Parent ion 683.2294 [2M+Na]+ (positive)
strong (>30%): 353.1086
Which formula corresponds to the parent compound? C15H17F3N2O3
RDBE: 7
Which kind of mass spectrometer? Bruker timsTOF Pro 2
Which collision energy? 40 eV
Collision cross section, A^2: 239.5
